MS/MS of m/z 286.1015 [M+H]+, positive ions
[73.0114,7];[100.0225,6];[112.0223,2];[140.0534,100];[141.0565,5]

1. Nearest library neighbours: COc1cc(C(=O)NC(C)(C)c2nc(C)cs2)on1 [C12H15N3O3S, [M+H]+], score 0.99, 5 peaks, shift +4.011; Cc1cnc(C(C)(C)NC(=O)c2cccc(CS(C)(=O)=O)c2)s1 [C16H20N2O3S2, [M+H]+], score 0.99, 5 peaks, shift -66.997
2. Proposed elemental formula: C15H15N3OS
3. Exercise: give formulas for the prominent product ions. 140.0534 C7H10NS+, 100.0225 C4H6NS+
4. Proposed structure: Cc1cnc(C(C)(C)NC(=O)c2cccc(C#N)c2)s1
5. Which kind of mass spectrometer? Bruker timsTOF Pro 2
6. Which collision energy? 40 eV
7. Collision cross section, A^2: 171.8
